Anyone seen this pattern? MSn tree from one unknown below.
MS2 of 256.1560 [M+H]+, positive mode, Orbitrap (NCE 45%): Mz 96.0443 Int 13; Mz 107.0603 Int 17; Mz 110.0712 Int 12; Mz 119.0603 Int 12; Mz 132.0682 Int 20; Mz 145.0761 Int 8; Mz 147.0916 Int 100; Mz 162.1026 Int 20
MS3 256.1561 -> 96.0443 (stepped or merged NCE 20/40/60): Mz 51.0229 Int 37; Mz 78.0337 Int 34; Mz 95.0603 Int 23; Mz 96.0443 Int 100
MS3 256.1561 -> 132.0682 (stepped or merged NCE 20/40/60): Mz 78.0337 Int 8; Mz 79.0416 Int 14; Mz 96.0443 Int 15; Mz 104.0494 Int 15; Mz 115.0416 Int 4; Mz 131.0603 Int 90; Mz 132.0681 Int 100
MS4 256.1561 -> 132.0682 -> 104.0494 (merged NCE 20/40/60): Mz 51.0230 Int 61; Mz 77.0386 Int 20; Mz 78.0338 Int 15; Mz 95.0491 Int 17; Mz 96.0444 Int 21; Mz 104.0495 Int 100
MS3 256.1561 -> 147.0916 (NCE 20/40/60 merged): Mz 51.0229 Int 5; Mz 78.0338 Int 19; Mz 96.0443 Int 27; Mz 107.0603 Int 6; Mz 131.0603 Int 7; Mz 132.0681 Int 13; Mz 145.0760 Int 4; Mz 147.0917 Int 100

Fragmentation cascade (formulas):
C14H18N5+ -(C6H10N3)-> C8H8N2+ -(CH2N)-> C7H6N+
C14H18N5+ -(C5H7N3)-> C9H11N2+
Formula	C14H17N5
Smiles	Cc1cc(NC2CCN(c3ccccn3)C2)ncn1
